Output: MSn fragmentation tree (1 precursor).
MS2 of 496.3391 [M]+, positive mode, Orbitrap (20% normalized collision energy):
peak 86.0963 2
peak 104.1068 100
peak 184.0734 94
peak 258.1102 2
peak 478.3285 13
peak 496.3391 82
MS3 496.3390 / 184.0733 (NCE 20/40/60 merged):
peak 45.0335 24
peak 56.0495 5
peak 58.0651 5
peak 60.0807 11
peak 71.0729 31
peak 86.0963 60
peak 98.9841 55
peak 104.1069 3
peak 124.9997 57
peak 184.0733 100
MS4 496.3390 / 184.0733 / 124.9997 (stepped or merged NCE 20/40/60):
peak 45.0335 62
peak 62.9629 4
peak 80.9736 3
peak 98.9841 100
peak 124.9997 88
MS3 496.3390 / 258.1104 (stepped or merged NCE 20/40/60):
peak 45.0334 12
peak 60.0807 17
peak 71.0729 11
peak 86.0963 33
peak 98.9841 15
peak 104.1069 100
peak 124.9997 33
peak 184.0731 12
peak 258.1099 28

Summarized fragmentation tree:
C24H51NO7P+, minus C19H36O3 gives C5H15NO4P+, minus C3H9N gives C2H6O4P+
C24H51NO7P+, minus C16H30O gives C8H21NO6P+
Q: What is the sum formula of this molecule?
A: C24H51NO7P+
Q: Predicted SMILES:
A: CCCCCCCCCCCCCCCC(=O)OCC(O)COP(=O)(O)OCC[N+](C)(C)C
